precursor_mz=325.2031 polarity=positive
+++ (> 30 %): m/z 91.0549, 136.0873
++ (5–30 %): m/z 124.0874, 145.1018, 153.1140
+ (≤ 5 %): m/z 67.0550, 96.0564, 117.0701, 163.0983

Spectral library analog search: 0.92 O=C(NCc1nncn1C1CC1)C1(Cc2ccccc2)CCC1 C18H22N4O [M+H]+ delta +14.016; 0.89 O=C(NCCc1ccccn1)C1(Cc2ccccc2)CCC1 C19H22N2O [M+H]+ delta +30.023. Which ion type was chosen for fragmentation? [M+H]+. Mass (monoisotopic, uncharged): 324.1950. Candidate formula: C19H24N4O. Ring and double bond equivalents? 10. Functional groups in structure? amide; benzene ring. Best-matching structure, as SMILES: O=C(NCCc1nncn1C1CC1)C1(Cc2ccccc2)CCC1. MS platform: Bruker timsTOF Pro 2. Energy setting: 40 eV. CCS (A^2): 174.7.
